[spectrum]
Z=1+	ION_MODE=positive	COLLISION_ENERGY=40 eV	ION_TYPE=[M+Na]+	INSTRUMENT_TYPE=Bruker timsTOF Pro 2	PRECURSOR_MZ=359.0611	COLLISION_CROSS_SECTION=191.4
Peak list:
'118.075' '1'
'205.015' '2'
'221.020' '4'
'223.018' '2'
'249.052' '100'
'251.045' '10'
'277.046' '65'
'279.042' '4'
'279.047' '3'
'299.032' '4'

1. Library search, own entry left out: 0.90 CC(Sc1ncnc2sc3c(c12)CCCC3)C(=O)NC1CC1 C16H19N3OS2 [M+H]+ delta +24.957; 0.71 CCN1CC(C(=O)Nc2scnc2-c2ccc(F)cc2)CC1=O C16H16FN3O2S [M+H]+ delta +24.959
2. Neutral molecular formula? C14H16N4O2S2
3. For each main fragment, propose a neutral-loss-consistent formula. 277.046 C13H13N2OS2+; 249.052 C12H13N2S2+; 221.020 C10H9N2S2+
4. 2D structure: CC(Sc1ncnc2sc3c(c12)CCCC3)C(=O)NC(N)=O
